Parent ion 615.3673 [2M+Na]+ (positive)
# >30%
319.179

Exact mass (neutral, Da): 296.1889. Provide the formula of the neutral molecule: C19H24N2O. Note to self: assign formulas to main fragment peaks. 319.179 C19H24N2NaO+. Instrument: Bruker timsTOF Pro 2. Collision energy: 20/40/60 eV combined. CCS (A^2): 233.7.
